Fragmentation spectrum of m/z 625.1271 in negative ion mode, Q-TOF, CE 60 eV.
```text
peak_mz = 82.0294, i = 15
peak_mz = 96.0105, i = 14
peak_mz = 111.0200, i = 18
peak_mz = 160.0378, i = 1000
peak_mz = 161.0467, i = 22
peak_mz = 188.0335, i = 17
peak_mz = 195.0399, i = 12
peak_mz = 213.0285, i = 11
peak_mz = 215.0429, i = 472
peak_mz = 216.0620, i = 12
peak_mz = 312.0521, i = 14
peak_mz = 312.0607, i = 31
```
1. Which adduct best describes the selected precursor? [2M-H]-
2. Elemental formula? C13H10F3N3O3
3. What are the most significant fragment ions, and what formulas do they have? 312.0607 C13H9F3N3O3-; 160.0378 C7H5F3N-
4. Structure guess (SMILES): O=C(Cn1[nH]c(=O)ccc1=O)Nc1cccc(C(F)(F)F)c1
5. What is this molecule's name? 2-(3,6-dioxo-1,2,3,6-tetrahydropyridazin-1-yl)-N-[3-(trifluoromethyl)phenyl]acetamide
